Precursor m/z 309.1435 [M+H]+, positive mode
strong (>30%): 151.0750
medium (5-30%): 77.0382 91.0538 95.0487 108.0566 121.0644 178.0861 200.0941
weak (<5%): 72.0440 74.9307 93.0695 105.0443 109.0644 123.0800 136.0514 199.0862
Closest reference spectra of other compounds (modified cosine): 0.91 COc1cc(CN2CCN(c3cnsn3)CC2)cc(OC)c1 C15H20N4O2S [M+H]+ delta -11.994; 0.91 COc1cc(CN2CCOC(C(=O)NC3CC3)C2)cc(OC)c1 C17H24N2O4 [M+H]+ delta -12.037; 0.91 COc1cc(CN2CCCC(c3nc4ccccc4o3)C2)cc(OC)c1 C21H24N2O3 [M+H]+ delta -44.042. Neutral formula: C15H20N2O5. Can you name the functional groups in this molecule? carboxylic acid; lactam; methoxy; tertiary amine; benzene ring; piperazine. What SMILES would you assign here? COc1cc(CN2CCNC(=O)C2CC(=O)O)cc(OC)c1. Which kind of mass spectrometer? Orbitrap ID-X. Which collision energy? NCE 60.
